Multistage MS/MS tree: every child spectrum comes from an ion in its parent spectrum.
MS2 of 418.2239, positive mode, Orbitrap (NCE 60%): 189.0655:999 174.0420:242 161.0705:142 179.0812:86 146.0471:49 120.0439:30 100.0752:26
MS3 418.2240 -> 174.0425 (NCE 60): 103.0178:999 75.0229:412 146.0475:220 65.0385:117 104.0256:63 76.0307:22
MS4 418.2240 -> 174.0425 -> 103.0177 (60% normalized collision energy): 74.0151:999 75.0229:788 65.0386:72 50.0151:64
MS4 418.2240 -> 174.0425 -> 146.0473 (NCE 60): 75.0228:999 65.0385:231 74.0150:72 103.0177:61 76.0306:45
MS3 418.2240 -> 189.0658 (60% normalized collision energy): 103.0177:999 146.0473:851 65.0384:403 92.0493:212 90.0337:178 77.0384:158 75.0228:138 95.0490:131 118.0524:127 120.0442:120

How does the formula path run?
C24H28N5O2+ -(C15H22N3)-> C9H6N2O2+ -(CO)-> C8H6N2O+
C24H28N5O2+ -(C14H19N3)-> C10H9N2O2+
{"adduct": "[M+H]+", "formula": "C24H27N5O2", "smiles": "COc1c2ccc(C(=O)N3CC(n4c(C(C)(C)C)nc5ccccc54)C3)cc2nn1C"}
